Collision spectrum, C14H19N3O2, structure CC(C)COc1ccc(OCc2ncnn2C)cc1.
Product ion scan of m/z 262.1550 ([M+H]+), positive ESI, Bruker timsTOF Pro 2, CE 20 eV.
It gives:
BIG PEAKS (above 30% of base peak): 262.1559 / 97.0638 / 206.0933. MID-SIZE PEAKS (5-30%): 96.0560 / 110.0366 / 166.0992. SMALL PEAKS (below 5%): 188.0823 / 205.0855.
CCS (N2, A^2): 171.5
